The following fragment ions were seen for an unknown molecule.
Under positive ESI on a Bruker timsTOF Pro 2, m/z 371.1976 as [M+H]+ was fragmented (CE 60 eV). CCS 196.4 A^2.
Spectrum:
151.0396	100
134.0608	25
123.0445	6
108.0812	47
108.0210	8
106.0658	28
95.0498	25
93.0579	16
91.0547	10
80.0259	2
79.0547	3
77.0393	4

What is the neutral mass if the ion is [M+H]+? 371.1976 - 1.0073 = 370.1903 Da.
Within 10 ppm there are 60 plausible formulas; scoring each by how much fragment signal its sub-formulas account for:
C18H27FN2O5 -0.2 ppm, 100%
C21H26N2O4 +2.9 ppm, 100%
C16H27ClN6O2 +5.2 ppm, 100%
C15H27N6O3P +5.7 ppm, 100%
C18H30N2O4S -6.2 ppm, 100%
Rather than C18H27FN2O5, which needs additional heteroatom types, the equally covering C21H26N2O4 is selected (+2.9 ppm, RDBE 10).
Major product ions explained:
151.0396 C8H7O3+, loss of C13H20N2O
134.0608 C8H8NO+, loss of C13H19NO3
108.0812 C7H10N+, loss of C14H17NO4
106.0658 C7H8N+, loss of C14H19NO4
95.0498 C6H7O+, loss of C15H20N2O3
Which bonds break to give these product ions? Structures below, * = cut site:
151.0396 *Oc1cc(OC)ccc1C(*)=O
108.0812 *Nc1cc(*)ccc1C
106.0658 *Nc1cc(*)ccc1C
Formula C21H26N2O4 - structure CCNC(=O)c1ccc(C)c(NC(=O)c2ccc(OC)cc2OC(C)C)c1.
